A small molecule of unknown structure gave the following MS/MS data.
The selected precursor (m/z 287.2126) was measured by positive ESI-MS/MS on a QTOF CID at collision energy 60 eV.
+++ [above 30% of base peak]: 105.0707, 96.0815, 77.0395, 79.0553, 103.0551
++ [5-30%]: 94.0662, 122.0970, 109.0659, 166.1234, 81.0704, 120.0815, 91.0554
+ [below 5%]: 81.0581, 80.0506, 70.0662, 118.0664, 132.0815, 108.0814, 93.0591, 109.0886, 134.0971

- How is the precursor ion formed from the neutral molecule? [M+H]+
- Anyone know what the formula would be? C18H26N2O
- Connectivity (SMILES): CC(NC(=O)C1(C2CCN(C)CC2)CC1)c1ccccc1
